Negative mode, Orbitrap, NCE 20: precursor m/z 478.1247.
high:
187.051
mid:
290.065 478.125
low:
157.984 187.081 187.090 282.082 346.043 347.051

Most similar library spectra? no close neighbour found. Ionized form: [M-H]-. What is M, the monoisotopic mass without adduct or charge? 479.1315. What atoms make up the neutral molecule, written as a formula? C25H22FN3O4S. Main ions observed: 290.065 C15H13FNO2S-; 187.051 C10H7N2O2-. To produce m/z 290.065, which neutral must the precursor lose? C10H8N2O2. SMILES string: CC1Cc2ccccc2N1S(=O)(=O)c1ccc(F)c(C(=O)Nc2ccc3c(c2)CCC(=O)N3)c1.
